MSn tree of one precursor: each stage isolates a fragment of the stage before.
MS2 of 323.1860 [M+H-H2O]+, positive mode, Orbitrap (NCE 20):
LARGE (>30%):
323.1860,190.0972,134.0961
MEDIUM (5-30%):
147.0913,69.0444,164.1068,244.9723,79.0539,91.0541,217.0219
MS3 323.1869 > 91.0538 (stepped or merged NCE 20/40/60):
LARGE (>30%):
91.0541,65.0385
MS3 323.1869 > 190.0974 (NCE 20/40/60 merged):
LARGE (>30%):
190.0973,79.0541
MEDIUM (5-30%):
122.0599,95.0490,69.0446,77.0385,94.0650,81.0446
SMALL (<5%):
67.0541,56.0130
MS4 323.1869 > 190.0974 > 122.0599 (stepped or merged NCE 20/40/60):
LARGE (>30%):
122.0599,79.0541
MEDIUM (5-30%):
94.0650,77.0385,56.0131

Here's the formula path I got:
C19H23N4O+ -(C12H16N4O)-> C7H7+
C19H23N4O+ -(C9H11N)-> C10H12N3O+ -(C3H4N2)-> C7H8NO+
formula	C19H24N4O2
smiles	O=C(NC1CC(Cn2cccn2)CC1O)N1CCCc2ccccc21
